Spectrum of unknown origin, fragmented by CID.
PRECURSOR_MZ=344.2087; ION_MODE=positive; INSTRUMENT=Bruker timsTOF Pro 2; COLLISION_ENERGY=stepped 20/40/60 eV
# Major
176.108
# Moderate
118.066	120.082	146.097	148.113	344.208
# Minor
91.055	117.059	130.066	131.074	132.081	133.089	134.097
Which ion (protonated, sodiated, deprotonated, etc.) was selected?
[M+H]+
Q: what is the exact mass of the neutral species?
343.2008
Annotated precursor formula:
C18H26N5O2+
Fragment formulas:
176.108 C11H14NO+, 148.113 C10H14N+, 146.097 C10H12N+, 120.082 C8H10N+, 118.066 C8H8N+
Calculated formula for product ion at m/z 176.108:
C11H14NO+
Which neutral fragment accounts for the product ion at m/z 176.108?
C7H12N4O
Hallmark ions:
91.055 = benzyl/tropylium
Molecular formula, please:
C18H25N5O2
Anyone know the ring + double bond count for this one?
9
Identify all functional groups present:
secondary amine; aniline nitrogen; benzene ring; morpholine
Assigned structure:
c1ccc(N2CCOCC2)c(CNCC2CCC(c3ncn[nH]3)O2)c1
